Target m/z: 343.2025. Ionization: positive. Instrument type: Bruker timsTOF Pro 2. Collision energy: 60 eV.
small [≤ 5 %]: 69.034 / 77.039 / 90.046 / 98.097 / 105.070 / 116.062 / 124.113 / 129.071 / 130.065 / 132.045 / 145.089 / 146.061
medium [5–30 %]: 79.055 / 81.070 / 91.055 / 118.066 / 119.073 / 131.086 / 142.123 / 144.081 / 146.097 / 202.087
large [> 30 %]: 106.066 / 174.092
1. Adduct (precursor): [M+H]+
2. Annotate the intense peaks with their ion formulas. 174.092 C11H12NO+; 131.086 C10H11+; 106.066 C7H8N+
3. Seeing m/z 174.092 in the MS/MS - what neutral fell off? C9H15NO2
4. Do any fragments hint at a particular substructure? 91.055 = benzyl/tropylium
5. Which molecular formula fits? C20H26N2O3
6. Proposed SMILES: O=C1CCCN1c1ccc(CC(=O)N2CCOC3CCCCC32)cc1
